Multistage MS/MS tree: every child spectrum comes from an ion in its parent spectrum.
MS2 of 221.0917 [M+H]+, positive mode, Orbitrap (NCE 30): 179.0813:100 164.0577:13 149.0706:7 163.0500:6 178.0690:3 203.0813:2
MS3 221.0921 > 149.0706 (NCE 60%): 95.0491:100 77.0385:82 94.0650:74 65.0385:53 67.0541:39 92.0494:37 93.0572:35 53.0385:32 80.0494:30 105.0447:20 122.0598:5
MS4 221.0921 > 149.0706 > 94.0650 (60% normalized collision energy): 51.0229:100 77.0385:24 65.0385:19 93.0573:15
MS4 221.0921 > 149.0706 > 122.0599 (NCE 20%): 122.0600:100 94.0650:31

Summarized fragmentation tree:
C11H13N2O3+ -(C3H4O2)-> C8H9N2O+ -(C2HNO)-> C6H8N+
C11H13N2O3+ -(C3H4O2)-> C8H9N2O+ -(CHN)-> C7H8NO+
Give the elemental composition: C11H12N2O3. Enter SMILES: CN1CCC(=O)Nc2cc(C(=O)O)ccc21. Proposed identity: 1-methyl-4-oxo-2,3,4,5-tetrahydro-1H-1,5-benzodiazepine-7-carboxylic acid.
